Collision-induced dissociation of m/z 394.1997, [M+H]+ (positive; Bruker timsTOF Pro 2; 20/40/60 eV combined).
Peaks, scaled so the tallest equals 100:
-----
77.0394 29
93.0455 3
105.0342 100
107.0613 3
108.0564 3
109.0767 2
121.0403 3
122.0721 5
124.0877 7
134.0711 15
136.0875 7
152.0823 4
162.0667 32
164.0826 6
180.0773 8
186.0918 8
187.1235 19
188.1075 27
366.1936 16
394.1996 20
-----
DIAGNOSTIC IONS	105.0342 = benzoyl, 77.0394 = phenyl
FORMULA	C20H23N7O2
RDBE	13
SMILES	Cc1c(C(=O)NC2CCN(C(=O)c3ccccc3)CC2)nnn1-c1ccn(C)n1
